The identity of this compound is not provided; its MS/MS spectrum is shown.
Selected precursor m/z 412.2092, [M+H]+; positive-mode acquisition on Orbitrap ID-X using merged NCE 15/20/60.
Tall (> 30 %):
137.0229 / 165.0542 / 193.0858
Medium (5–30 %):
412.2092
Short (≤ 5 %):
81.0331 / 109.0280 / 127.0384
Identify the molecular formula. C20H25N7O3. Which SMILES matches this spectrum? CCOc1ccc(C(=O)N2CCN(c3ncnc4c3nnn4C)CC2)cc1OCC.
